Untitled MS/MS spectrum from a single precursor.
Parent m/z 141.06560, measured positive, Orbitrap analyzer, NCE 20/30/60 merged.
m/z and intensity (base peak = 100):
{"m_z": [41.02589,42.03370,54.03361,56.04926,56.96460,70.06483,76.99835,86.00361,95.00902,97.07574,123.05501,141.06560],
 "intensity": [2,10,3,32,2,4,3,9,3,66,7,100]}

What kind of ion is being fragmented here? [M+H]+. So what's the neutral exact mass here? 140.0586. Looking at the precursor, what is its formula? C6H9N2O2+. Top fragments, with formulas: 123.05501 C6H7N2O+; 97.07574 C5H9N2+. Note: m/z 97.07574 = C5H9N2+. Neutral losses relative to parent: H2O (water) to 123.05501; CO2 (carbon dioxide) to 97.07574. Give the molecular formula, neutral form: C6H8N2O2. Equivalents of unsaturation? 4. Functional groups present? carboxylic acid; pyrazole. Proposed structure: Cc1c(C(=O)O)cnn1C. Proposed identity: 1,5-Dimethyl-1H-pyrazole-4-carboxylic acid.
